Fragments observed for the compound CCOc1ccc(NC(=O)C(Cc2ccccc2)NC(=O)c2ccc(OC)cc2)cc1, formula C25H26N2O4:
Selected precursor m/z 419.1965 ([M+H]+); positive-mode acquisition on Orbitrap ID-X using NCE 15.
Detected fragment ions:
{135.0438/37.0 [C8H7O2+] 254.1170/61.1 [C16H16NO2+] 282.1122/100.0 [C17H16NO3+]}
